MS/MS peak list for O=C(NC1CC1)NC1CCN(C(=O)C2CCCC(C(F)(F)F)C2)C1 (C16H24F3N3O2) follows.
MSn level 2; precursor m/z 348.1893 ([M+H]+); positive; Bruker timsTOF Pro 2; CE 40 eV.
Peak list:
70.066 12 C4H8N+
87.092 80 C4H11N2+
105.070 8
109.045 5 C7H6F+
111.061 29
113.071 18 C5H9N2O+
131.067 100 C7H9F2+
151.074 57 C7H10F3+
248.126 6 C12H17F3NO+
265.153 18 C12H20F3N2O+
271.125 6 C13H17F2N2O2+
291.132 7 C13H18F3N2O2+
CCS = 180.3
